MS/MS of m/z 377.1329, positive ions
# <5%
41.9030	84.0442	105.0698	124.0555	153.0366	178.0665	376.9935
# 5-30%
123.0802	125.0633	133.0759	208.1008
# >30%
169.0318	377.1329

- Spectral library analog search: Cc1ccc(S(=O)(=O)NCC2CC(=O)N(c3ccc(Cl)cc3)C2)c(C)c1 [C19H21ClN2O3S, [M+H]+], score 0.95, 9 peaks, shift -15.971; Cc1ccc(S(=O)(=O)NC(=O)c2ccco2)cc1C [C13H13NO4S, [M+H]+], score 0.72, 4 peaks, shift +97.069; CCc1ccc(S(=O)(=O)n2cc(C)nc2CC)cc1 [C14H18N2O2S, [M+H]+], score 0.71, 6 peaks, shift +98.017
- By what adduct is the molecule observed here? [M+H]+
- Formulas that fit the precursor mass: C19H21FN2O3S (-0.2 ppm), C17H23F3N2S2 (+0.4 ppm), C14H16N8O5 (+3.3 ppm); 64 CHNOPSFCl formulas within 5 ppm
- what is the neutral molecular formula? C19H21FN2O3S
- Calc. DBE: 10
- Compound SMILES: Cc1ccc(S(=O)(=O)NCC2CC(=O)N(c3ccc(F)cc3)C2)cc1C
- Which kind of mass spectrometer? Orbitrap ID-X
- Collision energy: NCE 20%
